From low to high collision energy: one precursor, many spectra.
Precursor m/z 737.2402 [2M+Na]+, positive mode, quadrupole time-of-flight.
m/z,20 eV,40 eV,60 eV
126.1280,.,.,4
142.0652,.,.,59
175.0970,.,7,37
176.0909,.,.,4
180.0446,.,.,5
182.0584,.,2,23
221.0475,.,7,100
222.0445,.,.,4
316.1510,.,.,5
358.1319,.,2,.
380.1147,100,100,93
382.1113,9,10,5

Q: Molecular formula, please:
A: C17H19N5O2S
Q: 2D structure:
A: Cc1nc2n(n1)CCCC2NS(=O)(=O)Cc1cccc2cccnc12
